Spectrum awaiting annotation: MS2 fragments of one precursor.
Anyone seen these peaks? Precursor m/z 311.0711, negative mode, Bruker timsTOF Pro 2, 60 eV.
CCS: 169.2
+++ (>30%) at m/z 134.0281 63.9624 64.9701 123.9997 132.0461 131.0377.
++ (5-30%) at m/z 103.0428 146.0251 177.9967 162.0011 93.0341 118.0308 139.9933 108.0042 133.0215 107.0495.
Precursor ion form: [M-H]-
Monoisotopic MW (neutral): 312.0780
Any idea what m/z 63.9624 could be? O2S-
From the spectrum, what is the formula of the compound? C13H16N2O5S
Equivalents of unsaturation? 7
Groups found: carboxylic acid, amide, sulfonamide, benzene ring
Putative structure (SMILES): O=C(O)CNC(=O)c1cccc(S(=O)(=O)NCC2CC2)c1
